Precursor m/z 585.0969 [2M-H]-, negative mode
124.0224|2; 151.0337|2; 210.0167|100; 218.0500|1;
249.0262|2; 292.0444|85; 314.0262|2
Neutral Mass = 293.0517
Formula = C10H11N7S2
Smiles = Cc1sc2nc(SCc3nnn[nH]3)nc(N)c2c1C
Instrument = Bruker timsTOF Pro 2
Collision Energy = 20/40/60 eV combined
Ccs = 212.4
